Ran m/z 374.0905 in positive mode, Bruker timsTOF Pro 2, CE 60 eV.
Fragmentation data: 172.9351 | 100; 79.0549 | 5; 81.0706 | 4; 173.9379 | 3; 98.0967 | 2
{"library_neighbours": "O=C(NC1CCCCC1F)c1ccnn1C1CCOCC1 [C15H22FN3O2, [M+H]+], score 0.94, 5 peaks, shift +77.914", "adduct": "[M+H]+", "formula": "C15H24BrN3OS", "name": "4-bromo-1-tert-butyl-N-(2-{1-[(methylsulfanyl)methyl]cyclopropyl}ethyl)-1H-pyrazole-3-carboxamide", "smiles": "CSCC1(CCNC(=O)c2nn(C(C)(C)C)cc2Br)CC1"}
